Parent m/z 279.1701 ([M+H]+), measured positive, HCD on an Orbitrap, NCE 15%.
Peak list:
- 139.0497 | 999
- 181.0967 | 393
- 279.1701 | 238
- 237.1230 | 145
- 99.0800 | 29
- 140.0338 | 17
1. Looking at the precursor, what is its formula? C15H23N2O3+
2. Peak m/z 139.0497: C6H7N2O2+
3. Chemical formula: C15H22N2O3
4. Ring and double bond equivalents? 6
5. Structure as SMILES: O(c1cccc(C(=O)NC2(C)CCOCC2)n1)C(C)C
